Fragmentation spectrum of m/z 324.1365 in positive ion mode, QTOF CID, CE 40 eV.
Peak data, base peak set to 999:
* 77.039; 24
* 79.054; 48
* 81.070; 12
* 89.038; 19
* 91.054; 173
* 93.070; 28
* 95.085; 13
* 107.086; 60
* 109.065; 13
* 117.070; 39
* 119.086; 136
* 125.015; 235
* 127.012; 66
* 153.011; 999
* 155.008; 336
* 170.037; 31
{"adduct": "[M+H]+", "formula": "C17H22ClNO3", "smiles": "Cc1cc(Cl)ccc1C(=O)NCC12CCC(CO)(CC1)OC2"}
